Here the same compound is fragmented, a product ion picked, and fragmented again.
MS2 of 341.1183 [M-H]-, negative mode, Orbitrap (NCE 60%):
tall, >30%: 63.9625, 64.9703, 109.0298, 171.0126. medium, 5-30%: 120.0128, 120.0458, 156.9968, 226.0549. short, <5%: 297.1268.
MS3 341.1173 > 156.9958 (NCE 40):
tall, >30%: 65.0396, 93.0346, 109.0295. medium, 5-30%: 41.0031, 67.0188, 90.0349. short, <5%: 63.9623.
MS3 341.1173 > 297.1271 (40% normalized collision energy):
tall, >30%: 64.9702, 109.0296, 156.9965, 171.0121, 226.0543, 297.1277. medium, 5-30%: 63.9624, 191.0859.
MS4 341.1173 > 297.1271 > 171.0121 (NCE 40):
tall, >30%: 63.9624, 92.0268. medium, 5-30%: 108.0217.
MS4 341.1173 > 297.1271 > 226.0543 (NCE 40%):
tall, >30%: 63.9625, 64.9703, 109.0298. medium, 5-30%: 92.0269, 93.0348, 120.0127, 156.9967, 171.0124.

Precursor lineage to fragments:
C15H21N2O5S- -(C9H16N2O2)-> C6H5O3S-
C15H21N2O5S- -(CO2)-> C14H21N2O3S- -(C7H14N2)-> C7H7O3S-
C15H21N2O5S- -(CO2)-> C14H21N2O3S- -(C4H9N)-> C10H12NO3S-
- What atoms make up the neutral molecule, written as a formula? C15H22N2O5S
- Please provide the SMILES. COc1ccc(C(=O)O)c(S(=O)(=O)NCC2CC(N(C)C)C2)c1
